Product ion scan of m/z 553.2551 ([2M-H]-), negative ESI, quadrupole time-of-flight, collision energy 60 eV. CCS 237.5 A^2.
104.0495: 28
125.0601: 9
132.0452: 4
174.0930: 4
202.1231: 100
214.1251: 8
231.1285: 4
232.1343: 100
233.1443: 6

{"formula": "C15H19NO4", "fragments": "232.1343 C14H18NO2-, 231.1285 C14H17NO2-, 214.1251 C14H16NO-, 202.1231 C13H16NO-, 174.0930 C11H12NO-, 132.0452 C8H6NO-, 125.0601 C7H9O2-, 104.0495 C7H6N-", "smiles": "O=C(CC1CCOCC1)NC(C(=O)O)c1ccccc1"}
